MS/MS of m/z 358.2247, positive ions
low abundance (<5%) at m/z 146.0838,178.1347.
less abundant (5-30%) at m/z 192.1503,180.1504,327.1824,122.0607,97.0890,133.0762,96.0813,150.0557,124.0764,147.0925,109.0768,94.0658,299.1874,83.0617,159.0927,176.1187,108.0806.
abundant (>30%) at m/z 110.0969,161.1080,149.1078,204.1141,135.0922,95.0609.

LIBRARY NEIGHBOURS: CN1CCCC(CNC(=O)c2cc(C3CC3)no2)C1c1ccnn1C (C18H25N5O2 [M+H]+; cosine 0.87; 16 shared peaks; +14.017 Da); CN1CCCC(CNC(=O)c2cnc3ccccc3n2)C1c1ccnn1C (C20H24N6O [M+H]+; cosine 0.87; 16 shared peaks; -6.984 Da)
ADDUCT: [M+H]+
NEUTRAL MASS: 357.2165
CANDIDATE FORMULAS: C17H32N3O3P (-2.0 ppm), C19H27N5O2 (+2.7 ppm), C15H33ClFN3O3 (-5.7 ppm), C16H33F2NO3S (+7.0 ppm), C13H32ClN5O4 (+8.8 ppm); 29 CHNOPSFCl formulas within 10 ppm
FORMULA: C19H27N5O2
FRAGMENTS: 204.1141 C11H14N3O+, 192.1503 C11H18N3+, 180.1504 C10H18N3+, 161.1080 C10H13N2+, 149.1078 C9H13N2+, 135.0922 C8H11N2+, 110.0969 C7H12N+, 95.0609 C5H7N2+
SMILES: CN1CCCC(CNC(=O)c2noc3c2CCCC3)C1c1ccnn1C
INSTRUMENT: Bruker timsTOF Pro 2
COLLISION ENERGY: 40 eV
CCS: 191.0
